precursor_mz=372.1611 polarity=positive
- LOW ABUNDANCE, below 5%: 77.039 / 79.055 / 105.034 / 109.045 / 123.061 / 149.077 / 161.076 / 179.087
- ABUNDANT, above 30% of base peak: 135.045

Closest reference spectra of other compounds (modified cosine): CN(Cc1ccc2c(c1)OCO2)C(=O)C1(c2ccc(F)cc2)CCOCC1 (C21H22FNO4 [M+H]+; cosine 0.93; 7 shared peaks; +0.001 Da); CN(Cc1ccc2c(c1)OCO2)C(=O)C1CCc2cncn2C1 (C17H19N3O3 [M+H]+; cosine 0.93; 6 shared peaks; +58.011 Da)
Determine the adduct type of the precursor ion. [M+H]+
Determine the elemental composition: C21H22FNO4
What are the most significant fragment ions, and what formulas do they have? 179.087 C11H12FO+, 149.077 C10H10F+
What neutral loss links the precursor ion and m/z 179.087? C10H11NO3
What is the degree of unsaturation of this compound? 11
Functional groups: amide; benzene ring; aryl fluoride
Give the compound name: N-[(1,3-dioxaindan-5-yl)methyl]-4-(3-fluorophenyl)-N-methyloxane-4-carboxamide
Compound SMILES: CN(Cc1ccc2c(c1)OCO2)C(=O)C1(c2cccc(F)c2)CCOCC1
Instrument: Bruker timsTOF Pro 2
Which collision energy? 40 eV
CCS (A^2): 182.5
